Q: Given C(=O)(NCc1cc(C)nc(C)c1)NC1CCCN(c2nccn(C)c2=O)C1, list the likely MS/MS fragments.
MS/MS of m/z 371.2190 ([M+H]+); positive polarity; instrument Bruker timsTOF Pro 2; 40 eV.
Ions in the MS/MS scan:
192.114 [100] C10H14N3O+
235.120 [34] C11H15N4O2+
164.082 [31] C8H10N3O+
163.088 [25] C9H11N2O+
138.067 [12] C6H8N3O+
137.109 [6] C8H13N2+
120.081 [5] C8H10N+
121.090 [5] C8H11N+
